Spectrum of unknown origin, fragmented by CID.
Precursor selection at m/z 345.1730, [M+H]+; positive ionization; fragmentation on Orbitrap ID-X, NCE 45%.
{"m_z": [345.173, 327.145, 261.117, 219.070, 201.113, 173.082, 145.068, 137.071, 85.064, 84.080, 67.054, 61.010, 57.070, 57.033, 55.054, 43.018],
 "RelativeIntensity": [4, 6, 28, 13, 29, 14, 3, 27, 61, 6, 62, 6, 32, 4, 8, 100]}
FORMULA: C18H24N4OS
SMILES: c1(N2CCSC(C)C2)nnc(-c2ccccc2)n1CC1CCCO1
